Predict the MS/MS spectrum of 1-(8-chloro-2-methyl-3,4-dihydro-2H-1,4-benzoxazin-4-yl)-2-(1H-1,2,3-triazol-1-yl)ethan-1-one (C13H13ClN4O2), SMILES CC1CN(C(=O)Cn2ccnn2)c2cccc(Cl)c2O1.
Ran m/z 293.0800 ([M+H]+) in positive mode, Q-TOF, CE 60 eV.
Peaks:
dominant (above 30% of base peak): 146.061
intermediate (5-30%): 160.076 / 118.066 / 132.045 / 117.058 / 77.039 / 99.000 / 104.050 / 132.082 / 154.006 / 91.055 / 133.053 / 115.054 / 160.040 / 92.050 / 126.995
Collision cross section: 170.2
